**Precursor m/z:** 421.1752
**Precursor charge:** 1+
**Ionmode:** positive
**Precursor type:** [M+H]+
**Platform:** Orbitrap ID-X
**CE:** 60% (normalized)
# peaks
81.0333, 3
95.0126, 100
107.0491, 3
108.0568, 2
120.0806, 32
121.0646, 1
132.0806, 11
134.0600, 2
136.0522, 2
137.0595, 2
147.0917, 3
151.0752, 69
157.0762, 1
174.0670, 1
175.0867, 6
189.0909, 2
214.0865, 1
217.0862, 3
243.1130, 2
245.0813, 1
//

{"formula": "C24H24N2O5", "smiles": "COc1ccc(CC(=O)Nc2ccc3c(c2)CN(C(=O)c2ccco2)CC3)cc1OC"}
